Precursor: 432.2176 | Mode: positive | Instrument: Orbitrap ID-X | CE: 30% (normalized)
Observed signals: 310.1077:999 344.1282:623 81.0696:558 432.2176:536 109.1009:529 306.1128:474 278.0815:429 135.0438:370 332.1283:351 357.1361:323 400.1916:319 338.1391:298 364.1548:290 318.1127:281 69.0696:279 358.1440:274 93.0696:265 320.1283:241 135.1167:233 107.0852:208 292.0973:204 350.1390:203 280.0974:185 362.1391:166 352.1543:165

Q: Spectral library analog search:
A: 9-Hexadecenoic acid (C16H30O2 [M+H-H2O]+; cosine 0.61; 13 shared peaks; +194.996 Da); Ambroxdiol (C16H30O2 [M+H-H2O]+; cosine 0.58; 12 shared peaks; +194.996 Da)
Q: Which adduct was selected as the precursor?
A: [M+H-H2O]+
Q: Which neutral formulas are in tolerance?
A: C18H33F2N7S2 (+0.4 ppm), C24H32FNO6 (-1.1 ppm), C27H31NO5 (+1.5 ppm), C21H33F2NO7 (-3.6 ppm), C25H28FN5O2 (-4.0 ppm); 64 CHNOPSFCl formulas within 5 ppm
Q: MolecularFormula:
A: C27H31NO5
Q: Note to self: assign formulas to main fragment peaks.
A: 344.1282 C22H18NO3+; 332.1283 C21H18NO3+; 310.1077 C18H16NO4+; 306.1128 C19H16NO3+; 278.0815 C17H12NO3+; 135.0438 C8H7O2+; 109.1009 C8H13+; 81.0696 C6H9+
Q: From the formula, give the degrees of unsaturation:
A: 13
Q: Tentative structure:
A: COc1ccc(C2(O)c3c(ccc4c3OC(C)(CCC=C(C)C)C=C4)NC(=O)C2OC)cc1
